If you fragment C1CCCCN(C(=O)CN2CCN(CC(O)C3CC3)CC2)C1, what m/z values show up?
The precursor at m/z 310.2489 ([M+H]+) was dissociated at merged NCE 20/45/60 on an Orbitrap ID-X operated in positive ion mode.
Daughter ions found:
BEGIN PEAKS
58.065 = 7 (C3H8N+)
70.065 = 9 (C4H8N+)
97.076 = 15 (C5H9N2+)
98.084 = 12 (C5H10N2+)
165.139 = 23 (C10H17N2+)
183.149 = 51 (C10H19N2O+)
292.238 = 8 (C17H30N3O+)
310.249 = 100 (C17H32N3O2+)
END PEAKS
